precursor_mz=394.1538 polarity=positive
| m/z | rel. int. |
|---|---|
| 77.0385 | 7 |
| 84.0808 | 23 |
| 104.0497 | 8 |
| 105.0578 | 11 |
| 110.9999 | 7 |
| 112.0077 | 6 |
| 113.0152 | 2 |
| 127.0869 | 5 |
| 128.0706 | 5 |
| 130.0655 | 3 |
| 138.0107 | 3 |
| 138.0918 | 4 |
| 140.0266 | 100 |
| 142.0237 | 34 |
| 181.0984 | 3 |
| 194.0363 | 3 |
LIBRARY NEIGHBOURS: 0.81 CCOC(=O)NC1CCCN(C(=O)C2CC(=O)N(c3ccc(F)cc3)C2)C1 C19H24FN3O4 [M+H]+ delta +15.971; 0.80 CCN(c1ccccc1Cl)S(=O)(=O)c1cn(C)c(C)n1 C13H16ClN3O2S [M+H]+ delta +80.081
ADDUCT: [M+H]+
FORMULA: C19H24ClN3O4
GROUPS: amide; lactam; carbamate; benzene ring; piperidine; aryl chloride
SMILES: CCOC(=O)NC1CCCN(C(=O)C2CC(=O)N(c3ccc(Cl)cc3)C2)C1
INSTRUMENT: Bruker timsTOF Pro 2
COLLISION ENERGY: 60 eV
CCS: 195.2
